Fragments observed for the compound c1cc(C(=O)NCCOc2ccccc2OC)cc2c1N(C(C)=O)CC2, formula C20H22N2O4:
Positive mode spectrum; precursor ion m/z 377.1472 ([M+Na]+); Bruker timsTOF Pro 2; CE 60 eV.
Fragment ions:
mz,intensity,formula
91.053,64,
118.067,54,C8H8N+
129.070,83,
145.078,48,C9H9N2+
146.062,999,C9H8NO+
147.091,100,
157.076,30,C10H9N2+
175.079,59,C11H11O2+
188.068,70,
189.104,352,C11H13N2O+
201.038,135,
206.060,24,
231.104,150,
231.119,75,
232.120,93,
